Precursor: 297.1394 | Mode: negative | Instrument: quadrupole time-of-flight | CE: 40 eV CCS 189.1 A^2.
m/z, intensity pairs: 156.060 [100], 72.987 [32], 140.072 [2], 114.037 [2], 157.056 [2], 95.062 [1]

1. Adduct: [M-H]-
2. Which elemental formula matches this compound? C13H22N4O2S
3. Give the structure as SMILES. CCCCc1nnc(NC(=O)NC2(CO)CCCC2)s1
4. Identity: 3-(5-butyl-1,3,4-thiadiazol-2-yl)-1-[1-(hydroxymethyl)cyclopentyl]urea
